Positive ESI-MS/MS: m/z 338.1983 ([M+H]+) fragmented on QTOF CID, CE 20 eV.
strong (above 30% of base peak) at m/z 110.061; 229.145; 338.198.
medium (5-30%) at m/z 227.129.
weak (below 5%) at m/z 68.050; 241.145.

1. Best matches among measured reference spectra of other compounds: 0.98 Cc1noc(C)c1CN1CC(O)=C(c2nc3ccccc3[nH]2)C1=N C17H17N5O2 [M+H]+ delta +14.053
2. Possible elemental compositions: C11H25ClFN9 (+1.4 ppm), C19H23N5O (+2.3 ppm), C15H28FNO6 (+2.8 ppm), C19H31NS2 (+3.7 ppm), C15H29ClFN3O2 (-6.6 ppm); 22 CHNOPSFCl formulas within 10 ppm
3. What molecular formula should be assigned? C19H23N5O
4. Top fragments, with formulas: 229.145 C13H17N4+, 227.129 C13H15N4+, 110.061 C6H8NO+
5. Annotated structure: Cc1noc(C)c1CN1CCCC(c2n[nH]c(-c3ccccc3)n2)C1
